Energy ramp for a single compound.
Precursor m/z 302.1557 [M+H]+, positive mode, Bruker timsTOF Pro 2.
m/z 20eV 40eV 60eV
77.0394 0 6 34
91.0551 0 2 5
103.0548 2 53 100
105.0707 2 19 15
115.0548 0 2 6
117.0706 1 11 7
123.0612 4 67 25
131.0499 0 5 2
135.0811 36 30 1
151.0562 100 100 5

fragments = 151.0562 C9H8FO+; 123.0612 C8H8F+
formula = C18H20FNO2
smiles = CC(NC1CCOc2c(F)cccc21)c1cccc(CO)c1
